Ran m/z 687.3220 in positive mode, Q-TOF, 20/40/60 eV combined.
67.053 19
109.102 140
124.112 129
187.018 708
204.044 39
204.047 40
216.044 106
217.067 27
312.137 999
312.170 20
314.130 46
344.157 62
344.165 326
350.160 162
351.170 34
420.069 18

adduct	[2M+H]+
formula	C15H25N3O4S
smiles	n12ncc(S(=O)(=O)NCC3(C)CCC(OC)CC3)c1OCCC2
